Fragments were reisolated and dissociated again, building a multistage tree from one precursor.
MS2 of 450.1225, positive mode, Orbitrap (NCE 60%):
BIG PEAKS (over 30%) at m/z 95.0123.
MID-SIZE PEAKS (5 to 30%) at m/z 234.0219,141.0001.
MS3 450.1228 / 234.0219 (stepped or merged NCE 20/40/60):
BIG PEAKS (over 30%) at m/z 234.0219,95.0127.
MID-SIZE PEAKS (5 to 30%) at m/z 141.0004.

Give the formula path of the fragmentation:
C22H20N5O4S+, minus C11H12N4O gives C11H8NO3S+
adduct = [M+H]+
formula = C22H19N5O4S
smiles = Cc1cc(NC(=O)c2ccco2)sc1C(=O)NC(C(=O)Nc1cn[nH]c1)c1ccccc1
